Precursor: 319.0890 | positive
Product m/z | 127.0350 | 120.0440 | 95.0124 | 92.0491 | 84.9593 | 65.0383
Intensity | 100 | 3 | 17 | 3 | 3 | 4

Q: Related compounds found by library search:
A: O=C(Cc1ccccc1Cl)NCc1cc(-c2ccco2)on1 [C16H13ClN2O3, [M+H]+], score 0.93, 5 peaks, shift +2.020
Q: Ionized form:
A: [M+H]+
Q: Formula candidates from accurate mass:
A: C16H12F2N2O3 (+0.4 ppm), C13H19ClN2O3S (+3.9 ppm), C12H19N2O4PS (+4.4 ppm), C13H19ClF4S (-4.7 ppm); 39 CHNOPSFCl formulas within 5 ppm
Q: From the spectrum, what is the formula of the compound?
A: C16H12F2N2O3
Q: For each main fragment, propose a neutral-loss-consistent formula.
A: 127.0350 C7H5F2+; 95.0124 C5H3O2+; 92.0491 C6H6N+
Q: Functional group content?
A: amide, benzene ring, furan, aryl fluoride
Q: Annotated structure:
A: O=C(Cc1cc(-c2ccco2)on1)NCc1c(F)cccc1F
Q: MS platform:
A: Orbitrap ID-X
Q: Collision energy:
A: NCE 60
